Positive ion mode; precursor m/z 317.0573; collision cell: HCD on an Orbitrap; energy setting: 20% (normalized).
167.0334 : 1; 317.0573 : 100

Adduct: [M+H]+
Deduce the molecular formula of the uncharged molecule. C17H13ClO4
Structure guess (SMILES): c1c(Oc2coc3cc(O)ccc3c2=O)cc(C)c(Cl)c1C
Compound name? 3-(4-chloro-3,5-dimethylphenoxy)-7-hydroxy-4H-chromen-4-one
